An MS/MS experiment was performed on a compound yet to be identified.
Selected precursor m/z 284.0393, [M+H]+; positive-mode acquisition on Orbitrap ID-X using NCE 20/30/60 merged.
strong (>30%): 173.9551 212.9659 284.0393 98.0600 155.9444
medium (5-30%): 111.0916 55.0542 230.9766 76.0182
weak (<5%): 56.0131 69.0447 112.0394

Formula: C11H14BrN3O
Smiles: CN(C(=O)N1CCCC1)c1ccc(Br)cn1
